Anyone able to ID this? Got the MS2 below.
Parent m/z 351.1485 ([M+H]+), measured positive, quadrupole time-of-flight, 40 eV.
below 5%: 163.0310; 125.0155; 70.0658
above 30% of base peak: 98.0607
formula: C18H23ClN2O3
smiles: CN1C(=O)CCC1C(=O)NCC1(c2cccc(Cl)c2)CCOCC1
